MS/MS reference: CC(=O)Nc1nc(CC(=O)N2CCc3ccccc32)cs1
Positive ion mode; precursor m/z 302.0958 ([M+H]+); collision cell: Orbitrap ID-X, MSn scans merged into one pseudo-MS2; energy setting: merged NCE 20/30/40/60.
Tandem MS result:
BIG PEAKS [over 30%]: 302.0959 155.0272 146.0599 120.0806 118.0650 113.0166 91.0541
MID-SIZE PEAKS [5 to 30%]: 141.0116
